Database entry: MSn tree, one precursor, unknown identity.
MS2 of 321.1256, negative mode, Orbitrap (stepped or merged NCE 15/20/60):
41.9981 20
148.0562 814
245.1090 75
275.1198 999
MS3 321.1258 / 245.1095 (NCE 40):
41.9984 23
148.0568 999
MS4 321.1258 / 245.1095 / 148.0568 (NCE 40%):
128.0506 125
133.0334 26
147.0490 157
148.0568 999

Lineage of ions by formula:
C16H18FN2O4-, minus C2H4O3 gives C14H14FN2O-, minus C5H7NO gives C9H7FN-
- What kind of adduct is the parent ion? [M+HCOO]-
- Composition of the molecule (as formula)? C15H17FN2O2
- SMILES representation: c1(C)cc(F)cc2[nH]c(C(=O)NC3(CCO)CC3)cc12
